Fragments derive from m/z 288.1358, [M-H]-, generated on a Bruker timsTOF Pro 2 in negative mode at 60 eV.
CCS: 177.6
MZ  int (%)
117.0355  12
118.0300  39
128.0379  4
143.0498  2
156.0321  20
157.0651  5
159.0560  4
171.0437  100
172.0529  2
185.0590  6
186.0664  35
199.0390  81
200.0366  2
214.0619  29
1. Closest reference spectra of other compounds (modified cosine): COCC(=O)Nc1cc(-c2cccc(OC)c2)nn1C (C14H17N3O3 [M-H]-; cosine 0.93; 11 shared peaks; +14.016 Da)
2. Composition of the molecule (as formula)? C15H19N3O3
3. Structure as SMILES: CCOCC(=O)Nc1cc(-c2cccc(OC)c2)nn1C
4. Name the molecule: 2-ethoxy-N-[3-(3-methoxyphenyl)-1-methyl-1H-pyrazol-5-yl]acetamide
